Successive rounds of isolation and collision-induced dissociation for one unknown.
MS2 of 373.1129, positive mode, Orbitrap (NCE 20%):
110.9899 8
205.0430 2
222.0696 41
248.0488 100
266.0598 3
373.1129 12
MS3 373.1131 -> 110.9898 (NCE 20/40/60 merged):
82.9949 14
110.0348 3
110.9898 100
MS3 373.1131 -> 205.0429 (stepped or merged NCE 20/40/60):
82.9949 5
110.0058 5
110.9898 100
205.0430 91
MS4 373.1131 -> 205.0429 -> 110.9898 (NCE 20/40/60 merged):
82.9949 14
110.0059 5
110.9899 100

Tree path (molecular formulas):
C18H18FN4O2S+ -(C8H9FN2O)-> C10H9N2OS+
1. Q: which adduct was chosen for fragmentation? [M+H]+
2. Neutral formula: C18H17FN4O2S
3. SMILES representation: C1C(c2noc(-c3cccs3)n2)CCN1C(=O)NCc1cccc(F)c1
